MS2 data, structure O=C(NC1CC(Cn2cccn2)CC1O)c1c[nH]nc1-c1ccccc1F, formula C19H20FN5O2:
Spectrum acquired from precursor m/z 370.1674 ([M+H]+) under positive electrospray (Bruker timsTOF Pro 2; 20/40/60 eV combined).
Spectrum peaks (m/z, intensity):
370.1675 = 20 [C19H21FN5O2+]
352.1573 = 55 [C19H19FN5O+]
189.0468 = 100 [C10H6FN2O+]
182.1296 = 18
162.0359 = 13
147.0929 = 12
114.0921 = 12 [C6H12NO+]
79.0548 = 9 [C6H7+]
CCS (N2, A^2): 184.8
